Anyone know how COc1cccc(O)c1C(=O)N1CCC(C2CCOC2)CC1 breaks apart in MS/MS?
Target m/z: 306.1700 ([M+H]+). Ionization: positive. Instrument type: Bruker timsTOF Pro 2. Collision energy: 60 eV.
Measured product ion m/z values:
major: 108.0211, 136.0162, 151.0398
moderate: 80.0263, 93.0340, 121.0292, 156.1390
minor: 77.0386, 84.0810, 95.0495, 123.0440
CCS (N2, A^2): 173.3
